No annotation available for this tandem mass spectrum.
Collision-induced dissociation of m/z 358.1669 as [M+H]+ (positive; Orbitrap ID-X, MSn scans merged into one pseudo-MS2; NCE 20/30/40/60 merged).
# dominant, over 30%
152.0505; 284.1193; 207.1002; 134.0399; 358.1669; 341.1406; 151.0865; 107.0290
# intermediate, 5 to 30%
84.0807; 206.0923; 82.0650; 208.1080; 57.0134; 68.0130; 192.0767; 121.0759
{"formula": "C18H20FN5O2", "groups": "primary amine; nitrile; benzene ring; piperidine; pyrimidine; aryl fluoride", "smiles": "n1(Cc2cc(F)ccc2C#N)c(N2CCCC(N)C2)cc(=O)n(C)c1=O", "name": "Trelagliptin"}
